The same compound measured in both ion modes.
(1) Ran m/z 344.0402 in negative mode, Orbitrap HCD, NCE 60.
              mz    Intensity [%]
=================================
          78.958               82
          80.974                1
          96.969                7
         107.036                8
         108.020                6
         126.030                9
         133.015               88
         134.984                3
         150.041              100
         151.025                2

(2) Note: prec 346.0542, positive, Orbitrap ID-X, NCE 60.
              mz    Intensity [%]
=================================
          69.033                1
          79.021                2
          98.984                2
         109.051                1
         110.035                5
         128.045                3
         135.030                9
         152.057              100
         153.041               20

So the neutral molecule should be 345.0475 from 344.0402 as [M-H]-; 345.0469 from 346.0542 as [M+H]+.
What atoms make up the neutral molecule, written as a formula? C10H12N5O7P
Propose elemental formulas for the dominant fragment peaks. from the [M-H]- precursor, 78.958 O3P-
Candidate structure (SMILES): NC1=NC(=O)C2N=CN(C3OC4COP(=O)(O)OC4C3O)C2=N1
